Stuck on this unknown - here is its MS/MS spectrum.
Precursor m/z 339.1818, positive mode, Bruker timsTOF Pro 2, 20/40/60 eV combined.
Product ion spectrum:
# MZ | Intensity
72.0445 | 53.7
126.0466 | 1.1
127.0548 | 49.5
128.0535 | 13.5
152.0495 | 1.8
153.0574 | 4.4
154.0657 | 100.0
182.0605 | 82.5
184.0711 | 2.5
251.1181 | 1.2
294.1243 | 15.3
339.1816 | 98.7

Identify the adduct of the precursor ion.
[M+H]+
Report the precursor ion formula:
C19H23N4O2+
Give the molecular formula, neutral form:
C19H22N4O2
Total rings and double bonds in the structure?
11
Can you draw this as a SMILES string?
CN(C)C(=O)N1CCN(C(=O)c2cncc(-c3ccccc3)c2)CC1
Library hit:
N,N-dimethyl-4-(5-phenylpyridine-3-carbonyl)piperazine-1-carboxamide
